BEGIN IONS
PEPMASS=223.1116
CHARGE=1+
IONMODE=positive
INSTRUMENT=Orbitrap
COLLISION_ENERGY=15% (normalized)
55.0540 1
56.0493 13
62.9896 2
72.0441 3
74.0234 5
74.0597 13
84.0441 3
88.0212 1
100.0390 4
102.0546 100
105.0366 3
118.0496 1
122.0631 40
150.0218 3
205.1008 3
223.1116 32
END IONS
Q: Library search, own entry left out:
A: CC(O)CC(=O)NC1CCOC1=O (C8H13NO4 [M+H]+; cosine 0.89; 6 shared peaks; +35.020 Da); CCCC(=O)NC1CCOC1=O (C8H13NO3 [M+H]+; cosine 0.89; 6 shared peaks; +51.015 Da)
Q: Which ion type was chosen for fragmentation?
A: [M+H]+
Q: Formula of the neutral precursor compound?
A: C8H18N2O3S
Q: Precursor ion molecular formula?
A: C8H19N2O3S+
Q: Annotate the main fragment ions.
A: 122.0631 C4H12NOS+, 102.0546 C4H8NO2+, 74.0597 C3H8NO+, 74.0234 C2H4NO2+, 56.0493 C3H6N+
Q: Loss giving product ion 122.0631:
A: C4H7NO2
Q: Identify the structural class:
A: Organic acids and derivatives > Carboxylic acids and derivatives > Amino acids, peptides, and analogues
Q: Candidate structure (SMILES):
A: CCCCS(=N)(=O)CCC(N)C(=O)O
Q: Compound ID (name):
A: l-buthionine sulfoximine
